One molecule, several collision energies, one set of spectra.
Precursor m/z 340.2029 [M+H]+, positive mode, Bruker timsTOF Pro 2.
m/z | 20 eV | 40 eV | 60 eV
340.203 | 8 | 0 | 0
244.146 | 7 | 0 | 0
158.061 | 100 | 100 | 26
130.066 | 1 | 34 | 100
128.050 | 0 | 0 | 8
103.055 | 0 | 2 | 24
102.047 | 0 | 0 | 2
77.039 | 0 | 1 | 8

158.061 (C10H8NO+) rules the low-energy spectrum, and 130.066 (C9H8N+) rules the high-energy one.
{"fragments": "158.061 C10H8NO+; 130.066 C9H8N+", "formula": "C20H25N3O2", "smiles": "c1ccc2c(ccn2C)c1C(=O)N1CCN(C(=O)C2CCCC2)CC1"}
